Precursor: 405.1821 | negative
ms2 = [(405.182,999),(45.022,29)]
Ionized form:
[M-H]-
Determine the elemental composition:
C24H26N2O4
Precursor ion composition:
C24H25N2O4-
Which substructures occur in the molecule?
amide; alcohol; benzene ring
Write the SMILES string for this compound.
NC(=O)c1cccc(Oc2ccc(NC(=O)C34CC5CC(CC(O)(C5)C3)C4)cc2)c1
Which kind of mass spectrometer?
Orbitrap ID-X
CE:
NCE 20%
